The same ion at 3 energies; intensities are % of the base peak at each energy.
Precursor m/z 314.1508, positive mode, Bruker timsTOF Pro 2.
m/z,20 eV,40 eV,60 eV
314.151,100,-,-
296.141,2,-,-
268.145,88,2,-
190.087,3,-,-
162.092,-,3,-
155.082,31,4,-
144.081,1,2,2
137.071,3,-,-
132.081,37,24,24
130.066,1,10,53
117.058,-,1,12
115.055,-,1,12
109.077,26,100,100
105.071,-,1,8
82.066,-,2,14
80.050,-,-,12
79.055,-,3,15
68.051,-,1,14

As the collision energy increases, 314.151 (C17H20N3O3+) gives way to 109.077 (C6H9N2+) as the dominant ion.
Question: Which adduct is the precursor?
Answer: [M+H]+
Question: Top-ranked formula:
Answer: C17H19N3O3
Question: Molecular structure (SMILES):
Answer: Cc1cc(C)n(CC(=O)N2Cc3ccccc3CC2C(=O)O)n1
